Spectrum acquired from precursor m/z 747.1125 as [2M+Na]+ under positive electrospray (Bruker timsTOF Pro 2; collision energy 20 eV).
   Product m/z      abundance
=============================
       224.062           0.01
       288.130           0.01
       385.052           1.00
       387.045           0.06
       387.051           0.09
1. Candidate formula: C14H14N6O2S2
